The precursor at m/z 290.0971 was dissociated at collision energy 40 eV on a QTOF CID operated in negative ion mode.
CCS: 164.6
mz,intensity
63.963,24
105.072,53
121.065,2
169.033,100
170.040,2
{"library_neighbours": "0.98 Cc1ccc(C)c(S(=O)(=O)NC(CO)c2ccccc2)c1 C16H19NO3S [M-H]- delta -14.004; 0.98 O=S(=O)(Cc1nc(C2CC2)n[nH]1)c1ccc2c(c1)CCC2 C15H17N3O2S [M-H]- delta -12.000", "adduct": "[M-H]-", "formula": "C14H17N3O2S", "groups": "sulfone; benzene ring", "smiles": "C1CC1c1n[nH]c(CS(=O)(=O)c2ccc(C)c(C)c2)n1", "name": "3-cyclopropyl-5-[(3,4-dimethylbenzenesulfonyl)methyl]-1H-1,2,4-triazole"}
